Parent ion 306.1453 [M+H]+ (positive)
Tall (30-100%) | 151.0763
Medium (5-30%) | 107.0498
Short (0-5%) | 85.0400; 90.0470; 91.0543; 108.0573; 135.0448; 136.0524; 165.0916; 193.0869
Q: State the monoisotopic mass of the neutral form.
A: 305.1376
Q: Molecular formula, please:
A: C15H19N3O4
Q: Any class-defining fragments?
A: 107.0498 = hydroxybenzyl; 91.0543 = benzyl/tropylium
Q: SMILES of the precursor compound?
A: c1(C)noc(CNC(=O)CCc2ccc(OC)c(OC)c2)n1
Q: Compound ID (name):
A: 3-(3,4-dimethoxyphenyl)-N-[(3-methyl-1,2,4-oxadiazol-5-yl)methyl]propanamide
Q: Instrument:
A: Bruker timsTOF Pro 2
Q: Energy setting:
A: 40 eV
Q: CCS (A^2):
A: 162.6
